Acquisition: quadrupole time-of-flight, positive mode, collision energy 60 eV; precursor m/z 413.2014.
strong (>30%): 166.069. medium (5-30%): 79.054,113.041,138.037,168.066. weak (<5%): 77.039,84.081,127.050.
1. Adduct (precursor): [M+H]+
2. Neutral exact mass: 412.1933
3. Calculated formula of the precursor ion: C22H29N4O2S+
4. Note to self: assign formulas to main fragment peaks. 166.069 C9H12NS+, 138.037 C7H8NS+, 79.054 C6H7+
5. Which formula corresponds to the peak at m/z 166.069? C9H12NS+
6. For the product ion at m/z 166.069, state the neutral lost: C13H17N3O2
7. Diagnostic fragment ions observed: 84.081 = tetrahydropyridinium (piperidine type); 77.039 = phenyl
8. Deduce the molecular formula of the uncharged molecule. C22H28N4O2S
9. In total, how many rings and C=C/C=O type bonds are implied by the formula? 11
10. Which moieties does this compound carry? lactam, urea, benzene ring, thiazole
11. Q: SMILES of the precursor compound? CN(C(=O)NCCc1nc2c(s1)CCCC2)C1CCCN(c2ccccc2)C1=O
